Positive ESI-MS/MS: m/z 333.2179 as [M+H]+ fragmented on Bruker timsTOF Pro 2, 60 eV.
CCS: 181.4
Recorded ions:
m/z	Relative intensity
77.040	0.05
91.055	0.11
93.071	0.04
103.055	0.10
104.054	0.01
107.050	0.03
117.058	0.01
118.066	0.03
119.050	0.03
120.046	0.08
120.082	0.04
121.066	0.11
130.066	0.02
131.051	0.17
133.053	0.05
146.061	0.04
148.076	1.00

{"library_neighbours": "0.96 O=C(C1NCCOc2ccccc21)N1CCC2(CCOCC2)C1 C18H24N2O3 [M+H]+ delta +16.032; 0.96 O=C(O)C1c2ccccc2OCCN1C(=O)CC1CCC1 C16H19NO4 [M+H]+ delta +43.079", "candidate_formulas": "C19H28N2O3 (+1.9 ppm), C13H29N6O2P (+5.0 ppm), C16H29F5O (-9.7 ppm); 19 CHNOPSFCl formulas within 10 ppm", "formula": "C19H28N2O3", "fragments": "148.076 C9H10NO+, 133.053 C8H7NO+, 131.051 C9H7O+, 121.066 C8H9O+, 120.046 C7H6NO+, 103.055 C8H7+, 91.055 C7H7+, 77.040 C6H5+", "smiles": "CC(C)(CNC(=O)C1NCCOc2ccccc21)C1CCOCC1"}
